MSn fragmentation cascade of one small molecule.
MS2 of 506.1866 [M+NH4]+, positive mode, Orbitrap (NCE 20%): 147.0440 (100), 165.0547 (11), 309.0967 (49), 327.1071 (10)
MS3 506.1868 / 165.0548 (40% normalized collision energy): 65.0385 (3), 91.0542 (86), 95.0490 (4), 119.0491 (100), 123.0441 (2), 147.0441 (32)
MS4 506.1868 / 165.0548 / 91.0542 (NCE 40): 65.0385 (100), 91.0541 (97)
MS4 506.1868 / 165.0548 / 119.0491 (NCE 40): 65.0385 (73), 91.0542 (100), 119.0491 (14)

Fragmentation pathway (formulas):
C21H32NO13+, minus C12H23NO10 gives C9H9O3+, minus C2H2O3 gives C7H7+
C21H32NO13+, minus C12H23NO10 gives C9H9O3+, minus CH2O2 gives C8H7O+
What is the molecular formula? C21H28O13
Write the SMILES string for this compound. O=C(C=Cc1ccc(O)cc1)OCC1OC(OC2(CO)OC(CO)C(O)C2O)C(O)C(O)C1O
